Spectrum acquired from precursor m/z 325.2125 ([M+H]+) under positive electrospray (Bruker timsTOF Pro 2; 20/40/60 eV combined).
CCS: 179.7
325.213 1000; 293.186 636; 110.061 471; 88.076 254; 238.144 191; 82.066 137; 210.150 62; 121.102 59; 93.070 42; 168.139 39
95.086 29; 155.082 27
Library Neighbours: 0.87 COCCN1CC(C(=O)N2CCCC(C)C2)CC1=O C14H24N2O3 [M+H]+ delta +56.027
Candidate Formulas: C17H28N2O4 (+1.0 ppm), C14H29FN2O5 (-2.5 ppm), C18H24N6 (-3.2 ppm), C18H29FN2S (+5.2 ppm), C20H30ClF (+9.9 ppm); 23 CHNOPSFCl formulas within 10 ppm
Formula: C17H28N2O4
Fragments: 293.186 C16H25N2O3+, 110.061 C6H8NO+, 88.076 C4H10NO+
Neutral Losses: CH4O (methanol) to 293.186
Rdbe: 5
Smiles: COCCN1CC(C(=O)N2CCC3(CCOCC3)C2C)CC1=O
Name: 1-(2-methoxyethyl)-4-{1-methyl-8-oxa-2-azaspiro[4.5]decane-2-carbonyl}pyrrolidin-2-one
